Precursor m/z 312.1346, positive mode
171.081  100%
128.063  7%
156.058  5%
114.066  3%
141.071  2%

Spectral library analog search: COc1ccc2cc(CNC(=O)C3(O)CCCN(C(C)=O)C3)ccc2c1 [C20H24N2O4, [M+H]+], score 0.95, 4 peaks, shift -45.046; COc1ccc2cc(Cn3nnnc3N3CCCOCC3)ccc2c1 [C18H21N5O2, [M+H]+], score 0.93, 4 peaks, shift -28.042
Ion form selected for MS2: [M+H]+
Candidate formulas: C17H17N3O3 (+1.1 ppm), C12H20F3N3OS (-1.9 ppm), C16H22ClNO3 (-4.8 ppm); 37 CHNOPSFCl formulas within 10 ppm
What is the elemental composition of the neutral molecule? C17H17N3O3
Fragment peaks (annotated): 171.081 C12H11O+; 128.063 C10H8+
Compound: 2-(7-methoxynaphthalen-1-yl)-N-[1-(1,2,4-oxadiazol-3-yl)ethyl]acetamide
Output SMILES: COc1ccc2cccc(CC(=O)NC(C)c3ncon3)c2c1
Instrument: Bruker timsTOF Pro 2
Collision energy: 40 eV
CCS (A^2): 168.5
